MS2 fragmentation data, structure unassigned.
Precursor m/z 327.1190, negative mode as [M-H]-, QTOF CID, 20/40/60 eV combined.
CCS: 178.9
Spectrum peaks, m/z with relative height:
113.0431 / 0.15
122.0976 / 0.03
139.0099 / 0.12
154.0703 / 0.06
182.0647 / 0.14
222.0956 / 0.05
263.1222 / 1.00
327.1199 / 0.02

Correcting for [M-H]-, the parent compound comes out at 327.1190 + 1.0073 = 328.1263 Da.
Elemental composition C15H21FN2O3S (+1.8 ppm, RDBE 6), picked from 60 formulas within 10 ppm.
Going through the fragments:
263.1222 C14H19N2OS-, loss of CHFO2
222.0956 C12H16NOS-, loss of C3H4FNO2
182.0647 C9H12NOS-, loss of C6H8FNO2
139.0099 C6H5NOS-, loss of C9H15FNO2
Cleavage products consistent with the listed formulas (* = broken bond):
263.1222 *CC1(*)CCN(C(=O)c2sc(C)nc2CC(C)C)C1
182.0647 *C(=O)c1sc(C)nc1CC(C)C
139.0099 *Cc1nc(C)sc1C(*)=O
The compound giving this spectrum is 3-(fluoromethyl)-1-[2-methyl-4-(2-methylpropyl)-1,3-thiazole-5-carbonyl]pyrrolidine-3-carboxylic acid, C15H21FN2O3S, SMILES Cc1nc(CC(C)C)c(C(=O)N2CCC(CF)(C(=O)O)C2)s1.
